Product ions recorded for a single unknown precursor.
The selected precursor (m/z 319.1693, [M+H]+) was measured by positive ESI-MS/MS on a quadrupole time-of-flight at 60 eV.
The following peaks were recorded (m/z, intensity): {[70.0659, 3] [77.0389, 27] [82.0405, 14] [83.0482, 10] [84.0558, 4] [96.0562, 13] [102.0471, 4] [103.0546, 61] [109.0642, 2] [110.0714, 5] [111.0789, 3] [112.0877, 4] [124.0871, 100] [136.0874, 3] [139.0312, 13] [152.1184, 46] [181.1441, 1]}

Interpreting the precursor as [M+H]+ gives M = 319.1693 - 1.0073, i.e. 318.1620 Da.
Accurate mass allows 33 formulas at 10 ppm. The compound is C17H23ClN4 (+2.8 ppm, 8 rings plus double bonds).
Assigned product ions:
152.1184 C8H14N3+, loss of C9H10ClN
139.0312 C8H8Cl+, loss of C9H16N4
124.0871 C6H10N3+, loss of C11H14ClN
110.0714 C5H8N3+, loss of C12H16ClN
103.0546 C8H7+, loss of C9H17ClN4
96.0562 C4H6N3+, loss of C13H18ClN
83.0482 C3H5N3+, loss of C14H19ClN
82.0405 C3H4N3+, loss of C14H20ClN
77.0389 C6H5+, loss of C11H19ClN4; phenyl
The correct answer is 1-[1-(3-chlorophenyl)ethyl]-3-(4-ethyl-4H-1,2,4-triazol-3-yl)piperidine, C17H23ClN4, SMILES CCn1cnnc1C1CCCN(C(C)c2cccc(Cl)c2)C1.
